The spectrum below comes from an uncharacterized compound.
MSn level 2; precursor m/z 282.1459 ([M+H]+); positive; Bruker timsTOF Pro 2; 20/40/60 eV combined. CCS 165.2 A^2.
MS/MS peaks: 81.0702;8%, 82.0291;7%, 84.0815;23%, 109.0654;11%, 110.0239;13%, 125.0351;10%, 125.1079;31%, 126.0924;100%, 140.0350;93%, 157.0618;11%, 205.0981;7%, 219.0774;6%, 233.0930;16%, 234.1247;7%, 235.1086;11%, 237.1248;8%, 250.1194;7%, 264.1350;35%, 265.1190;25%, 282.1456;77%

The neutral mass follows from [M+H]+ as 282.1459 - 1.0073 = 281.1386 Da.
Within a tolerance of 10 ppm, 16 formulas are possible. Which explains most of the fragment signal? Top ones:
C13H19N3O4 +3.8 ppm, 66%
C11H21F2N3OS +4.6 ppm, 37%
C8H20ClN7O2 +6.8 ppm, 50%
Scoring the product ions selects C13H19N3O4 (mass error +3.8 ppm, RDBE 6).
Given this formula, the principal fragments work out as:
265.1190 C13H17N2O4+, loss of ammonia (H3N)
264.1350 C13H18N3O3+, loss of water (H2O)
233.0930 C12H13N2O3+, loss of CH7NO
140.0350 C6H6NO3+, loss of C7H14N2O
126.0924 C7H12NO+, loss of C6H8N2O3
125.1079 C7H13N2+, loss of C6H7NO4
110.0239 C5H4NO2+, loss of C8H16N2O2
109.0654 C7H9O+, loss of C6H11N3O3
84.0815 C5H10N+, loss of C8H10N2O4; tetrahydropyridinium (piperidine type)
Give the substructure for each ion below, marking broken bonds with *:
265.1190 *C(=O)CCC(NC(=O)c1conc1COC)C(*)(C)C
140.0350 *C(=O)c1conc1COC
126.0924 *C1CCC(=O)NC1(C)C
110.0239 *c1conc1COC
ID: COCc1nocc1C(=O)NC1CCC(=O)NC1(C)C  FORMULA: C13H19N3O4
